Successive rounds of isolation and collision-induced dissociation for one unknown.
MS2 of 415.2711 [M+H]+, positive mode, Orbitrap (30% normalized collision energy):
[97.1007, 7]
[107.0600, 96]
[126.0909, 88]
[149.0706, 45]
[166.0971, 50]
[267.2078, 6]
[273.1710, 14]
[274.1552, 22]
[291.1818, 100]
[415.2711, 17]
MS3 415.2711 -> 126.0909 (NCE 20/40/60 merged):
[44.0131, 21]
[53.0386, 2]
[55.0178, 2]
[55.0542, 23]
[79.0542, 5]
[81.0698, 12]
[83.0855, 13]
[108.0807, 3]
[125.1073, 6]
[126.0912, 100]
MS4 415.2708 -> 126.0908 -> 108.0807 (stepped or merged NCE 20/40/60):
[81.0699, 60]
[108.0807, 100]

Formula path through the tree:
C23H35N4O3+ -(C16H23N3O2)-> C7H12NO+ -(H2O)-> C7H10N+
Formula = C23H34N4O3
Smiles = CC(=O)Nc1ccc(CNC(=O)C2CCC(NC(=O)CC3CCCCC3)CC2)cn1
